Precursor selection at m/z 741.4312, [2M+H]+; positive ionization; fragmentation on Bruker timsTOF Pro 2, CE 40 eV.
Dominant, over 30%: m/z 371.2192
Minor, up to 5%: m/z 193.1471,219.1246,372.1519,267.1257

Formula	C19H26N6O2
Precursor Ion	C38H53N12O4+
Rdbe	10
Smiles	CC1Cc2c(C(=O)N3CCC(c4nncn4C4CC4)CC3)n[nH]c2C(C)O1
